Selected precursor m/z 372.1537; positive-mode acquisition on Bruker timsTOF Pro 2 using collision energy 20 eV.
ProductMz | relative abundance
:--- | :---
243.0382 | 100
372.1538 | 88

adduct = [M+H]+
neutral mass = 371.1457
candidate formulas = C12H18FN9O4 (-0.4 ppm), C13H26ClN3O7 (+1.3 ppm), C17H20F3N3O3 (+2.0 ppm), C17H23ClF5N (+6.7 ppm), C13H27Cl2N5O3 (-7.2 ppm); 83 CHNOPSFCl formulas within 10 ppm
formula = C17H20F3N3O3
precursor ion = C17H21F3N3O3+
smiles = c1(=O)[nH]c2cc(C(=O)N(CC)CC3CCOC3)ccc2n1CC(F)(F)F
